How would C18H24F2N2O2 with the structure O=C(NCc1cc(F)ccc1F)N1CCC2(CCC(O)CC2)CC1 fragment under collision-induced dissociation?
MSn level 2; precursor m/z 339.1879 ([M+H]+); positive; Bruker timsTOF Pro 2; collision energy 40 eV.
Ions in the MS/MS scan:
strong (>30%): 170.1548 [C10H20NO+]
medium (5-30%): 79.0551 93.0704 [C7H9+] 107.0863 127.0362 [C7H5F2+] 178.1237
weak (<5%): 121.1019 135.1176
